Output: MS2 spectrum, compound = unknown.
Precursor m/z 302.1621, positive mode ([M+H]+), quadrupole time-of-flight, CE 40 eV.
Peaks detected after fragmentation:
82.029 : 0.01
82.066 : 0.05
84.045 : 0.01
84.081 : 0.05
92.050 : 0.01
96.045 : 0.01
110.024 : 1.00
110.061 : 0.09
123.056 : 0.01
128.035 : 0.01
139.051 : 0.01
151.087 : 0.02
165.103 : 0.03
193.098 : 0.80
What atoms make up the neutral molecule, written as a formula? C15H19N5O2. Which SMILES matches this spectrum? Cc1cc(C(=O)N2CCCC2Cn2cc(C3CC3)nn2)no1.
